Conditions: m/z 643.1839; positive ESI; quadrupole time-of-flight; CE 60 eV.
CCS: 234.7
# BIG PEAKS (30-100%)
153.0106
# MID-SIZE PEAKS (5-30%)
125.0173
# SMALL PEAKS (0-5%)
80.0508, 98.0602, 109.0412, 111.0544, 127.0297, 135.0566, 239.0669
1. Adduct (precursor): [2M+H]+
2. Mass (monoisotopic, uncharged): 321.0880
3. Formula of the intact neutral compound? C15H16ClN3O3
4. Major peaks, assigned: 153.0106 C8H6ClO+; 111.0544 C5H7N2O+
5. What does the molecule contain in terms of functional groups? amide; benzene ring; pyrazole; aryl chloride
6. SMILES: Cc1ccc(Cl)cc1C(=O)NC1COCC1Oc1cn[nH]c1
7. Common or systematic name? 5-chloro-2-methyl-N-[(3S,4S)-4-(1H-pyrazol-4-yloxy)oxolan-3-yl]benzamide
